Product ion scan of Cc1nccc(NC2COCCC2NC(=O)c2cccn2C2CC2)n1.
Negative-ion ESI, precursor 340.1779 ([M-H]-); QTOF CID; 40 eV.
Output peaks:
66.036 = 162 "C4H4N-"; 91.030 = 97 "C5H3N2-"; 107.062 = 32 "C6H7N2-"; 108.057 = 783 "C5H6N3-"; 134.072 = 91 "C7H8N3-"; 149.072 = 34 "C8H9N2O-"; 160.088 = 176 "C9H10N3-"; 161.072 = 78 "C9H9N2O-"; 175.099 = 37 "C9H11N4-"; 190.098 = 113 "C10H12N3O-"; 207.125 = 44 "C10H15N4O-"; 233.105 = 999 "C11H13N4O2-"; 247.157 = 73; 282.137 = 77 "C15H16N5O-"; 300.145 = 39 "C15H18N5O2-"; 340.178 = 139 "C18H22N5O2-"
